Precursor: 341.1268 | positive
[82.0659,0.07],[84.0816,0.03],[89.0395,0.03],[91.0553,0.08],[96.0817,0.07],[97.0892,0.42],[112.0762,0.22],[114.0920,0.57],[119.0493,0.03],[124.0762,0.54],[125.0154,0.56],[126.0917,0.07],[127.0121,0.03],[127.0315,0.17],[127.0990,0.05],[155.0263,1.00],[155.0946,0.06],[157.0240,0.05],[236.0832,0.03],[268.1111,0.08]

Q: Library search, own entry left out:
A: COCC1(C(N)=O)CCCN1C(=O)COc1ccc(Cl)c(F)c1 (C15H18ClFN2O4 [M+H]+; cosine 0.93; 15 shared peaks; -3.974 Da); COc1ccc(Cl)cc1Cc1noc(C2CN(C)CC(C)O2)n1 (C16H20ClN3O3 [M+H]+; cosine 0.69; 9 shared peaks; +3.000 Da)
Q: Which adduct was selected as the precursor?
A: [M+H]+
Q: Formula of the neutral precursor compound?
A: C16H21ClN2O4
Q: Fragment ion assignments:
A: 155.0263 C8H8ClO+; 125.0154 C7H6Cl+; 114.0920 C6H12NO+
Q: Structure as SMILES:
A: COCC1(C(N)=O)CCCN1C(=O)COc1ccc(Cl)cc1C
Q: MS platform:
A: Bruker timsTOF Pro 2
Q: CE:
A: 40 eV
Q: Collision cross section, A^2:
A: 247.3
